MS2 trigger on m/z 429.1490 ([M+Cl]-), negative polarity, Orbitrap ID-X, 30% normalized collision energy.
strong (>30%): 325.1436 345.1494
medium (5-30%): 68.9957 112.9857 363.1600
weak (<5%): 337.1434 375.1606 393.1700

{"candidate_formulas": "C17H23F5N4O (+1.0 ppm), C21H27FO6 (+1.1 ppm), C14H24F6N4O2 (-1.9 ppm), C17H31F5S2 (+2.2 ppm), C16H28ClF5N2O (-3.6 ppm); 52 CHNOPSFCl formulas within 5 ppm", "formula": "C21H27FO6", "fragments": "363.1600 C20H24FO5-, 325.1436 C20H21O4-", "class": "Steroids and steroid derivatives / Hydroxysteroids", "smiles": "C1(=O)C=CC2(C)C(=C1)CCC1C3CC(O)C(O)(C(=O)CO)C3(C)CC(O)C12F", "name": "triamcinolone"}
